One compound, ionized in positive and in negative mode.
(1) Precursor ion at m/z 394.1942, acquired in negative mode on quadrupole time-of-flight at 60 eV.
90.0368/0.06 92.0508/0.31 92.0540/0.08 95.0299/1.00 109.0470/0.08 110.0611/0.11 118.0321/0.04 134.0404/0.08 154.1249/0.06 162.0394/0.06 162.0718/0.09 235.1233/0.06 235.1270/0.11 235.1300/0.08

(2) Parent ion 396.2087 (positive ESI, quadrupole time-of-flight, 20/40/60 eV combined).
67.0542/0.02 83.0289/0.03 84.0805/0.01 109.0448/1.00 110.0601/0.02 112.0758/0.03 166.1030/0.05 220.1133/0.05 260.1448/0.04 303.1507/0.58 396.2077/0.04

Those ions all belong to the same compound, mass 395.2015 from 394.1942 as [M-H]-; 395.2014 from 396.2087 as [M+H]+.
1. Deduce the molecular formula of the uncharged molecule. C23H26FN3O2
2. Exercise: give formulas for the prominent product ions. from the [M-H]- precursor, 235.1270 C13H16FN2O-; 162.0718 C10H9FN-; 110.0611 C6H8NO-; 95.0299 C6H4F-; 92.0508 C6H6N-
3. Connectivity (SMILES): c1ccc(NC(=O)N2CCC(C(=O)N(Cc3ccc(F)cc3)C3CC3)CC2)cc1
4. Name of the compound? N4-cyclopropyl-N4-[(4-fluorophenyl)methyl]-N1-phenylpiperidine-1,4-dicarboxamide
